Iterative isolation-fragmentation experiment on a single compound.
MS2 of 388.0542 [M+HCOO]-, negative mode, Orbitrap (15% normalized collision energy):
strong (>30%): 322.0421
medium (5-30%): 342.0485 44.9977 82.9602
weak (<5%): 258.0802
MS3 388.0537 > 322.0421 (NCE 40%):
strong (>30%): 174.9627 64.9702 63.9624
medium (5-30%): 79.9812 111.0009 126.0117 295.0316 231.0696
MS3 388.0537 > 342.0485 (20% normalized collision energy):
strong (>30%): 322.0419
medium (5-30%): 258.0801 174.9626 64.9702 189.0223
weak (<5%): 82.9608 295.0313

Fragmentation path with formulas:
C15H16ClFN3O4S- -(CH3FO2)-> C14H13ClN3O2S-
C15H16ClFN3O4S- -(CH2O2)-> C14H14ClFN3O2S-
Which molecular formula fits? C14H15ClFN3O2S. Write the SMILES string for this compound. O=S(=O)(c1cc(Cl)ccc1F)N1CCCC(c2ncc[nH]2)C1. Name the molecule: 1-(5-chloro-2-fluorobenzenesulfonyl)-3-(1H-imidazol-2-yl)piperidine.
